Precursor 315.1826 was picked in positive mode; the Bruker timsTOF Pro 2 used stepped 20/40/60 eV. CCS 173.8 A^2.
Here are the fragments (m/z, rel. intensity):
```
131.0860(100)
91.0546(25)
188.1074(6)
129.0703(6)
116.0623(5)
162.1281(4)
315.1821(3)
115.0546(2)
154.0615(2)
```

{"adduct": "[M+H]+", "precursor_ion": "C17H23N4O2+", "fragments": "188.1074 C12H14NO+, 131.0860 C10H11+, 129.0703 C10H9+, 116.0623 C9H8+, 91.0546 C7H7+", "formula": "C17H22N4O2", "name": "1-methyl-3-[2-(3-methyl-1,2,4-oxadiazol-5-yl)ethyl]-1-(1,2,3,4-tetrahydronaphthalen-2-yl)urea", "smiles": "Cc1noc(CCNC(=O)N(C)C2CCc3ccccc3C2)n1"}
